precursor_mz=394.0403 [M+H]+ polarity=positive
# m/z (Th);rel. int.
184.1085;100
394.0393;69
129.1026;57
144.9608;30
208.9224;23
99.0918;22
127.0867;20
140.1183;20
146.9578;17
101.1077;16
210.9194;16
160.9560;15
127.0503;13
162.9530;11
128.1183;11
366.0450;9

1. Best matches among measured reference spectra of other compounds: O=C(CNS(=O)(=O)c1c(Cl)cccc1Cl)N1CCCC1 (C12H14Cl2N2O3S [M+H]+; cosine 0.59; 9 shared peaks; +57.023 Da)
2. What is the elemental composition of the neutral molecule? C14H17Cl2N3O4S
3. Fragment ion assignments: 184.1085 C8H14N3O2+, 144.9608 C6H3Cl2+, 129.1026 C6H13N2O+
4. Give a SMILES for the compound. C(NS(=O)(=O)c1c(Cl)cccc1Cl)C(=O)N1CCCN(C)C(=O)C1
5. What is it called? 2,6-dichloro-N-[2-(4-methyl-3-oxo-1,4-diazepan-1-yl)-2-oxoethyl]benzene-1-sulfonamide
6. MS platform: Bruker timsTOF Pro 2
7. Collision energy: stepped 20/40/60 eV
8. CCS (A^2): 178.3
